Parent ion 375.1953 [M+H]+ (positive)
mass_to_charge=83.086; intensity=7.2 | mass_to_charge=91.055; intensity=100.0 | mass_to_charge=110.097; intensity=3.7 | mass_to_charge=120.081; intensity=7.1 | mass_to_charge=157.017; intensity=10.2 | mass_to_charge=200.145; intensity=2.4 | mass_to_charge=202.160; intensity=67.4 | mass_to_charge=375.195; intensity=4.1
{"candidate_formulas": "C15H24F2N6O3 (+0.6 ppm), C20H27ClN4O (+1.8 ppm), C12H25F3N6O4 (-2.4 ppm), C18H23FN6O2 (+3.7 ppm); 73 CHNOPSFCl formulas within 10 ppm", "formula": "C20H27ClN4O", "precursor_ion": "C20H28ClN4O+", "groups": "amide, tertiary amine, benzene ring, piperidine, pyrazole, aryl chloride", "smiles": "Cc1c(Cl)c(C(=O)NC2CCN(Cc3ccccc3)CC2(C)C)nn1C", "instrument": "Bruker timsTOF Pro 2", "collision_energy": "40 eV", "ccs": "190.9"}
